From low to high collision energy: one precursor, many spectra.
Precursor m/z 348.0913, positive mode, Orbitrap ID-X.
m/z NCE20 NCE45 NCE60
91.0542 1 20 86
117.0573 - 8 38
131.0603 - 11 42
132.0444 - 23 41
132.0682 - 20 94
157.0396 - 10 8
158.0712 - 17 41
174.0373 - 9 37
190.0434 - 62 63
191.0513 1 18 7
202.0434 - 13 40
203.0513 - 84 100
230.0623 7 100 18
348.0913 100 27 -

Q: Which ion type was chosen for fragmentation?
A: [M+H]+
Q: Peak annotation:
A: 132.0444 C8H6NO+, 91.0542 C7H7+
Q: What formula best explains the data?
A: C18H13N5OS
Q: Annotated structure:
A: c1ccc(Cc2nnc3sc(Cc4noc5ccccc45)nn23)cc1
